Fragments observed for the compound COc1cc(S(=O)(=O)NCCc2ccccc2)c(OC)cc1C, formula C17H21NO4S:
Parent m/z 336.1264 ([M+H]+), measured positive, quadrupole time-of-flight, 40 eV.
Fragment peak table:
strong (>30%): 91.055 105.071 121.066 123.081 139.076
medium (5-30%): 77.039 79.055 93.070 103.055 106.042 108.058 167.071
CCS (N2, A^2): 175.6
